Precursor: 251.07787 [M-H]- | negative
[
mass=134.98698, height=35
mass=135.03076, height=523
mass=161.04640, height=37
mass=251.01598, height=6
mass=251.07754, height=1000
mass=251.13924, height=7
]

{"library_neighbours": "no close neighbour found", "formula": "C10H12N4O4", "class": "Purine 2-deoxyribonucleosides", "np_class": "Carbohydrates; Nucleosides", "name": "2'-Deoxyinosine", "smiles": "O=c1nc[nH]c2c1ncn2C1CC(O)C(CO)O1", "instrument": "Orbitrap ID-X", "collision_energy": "20% (normalized)"}
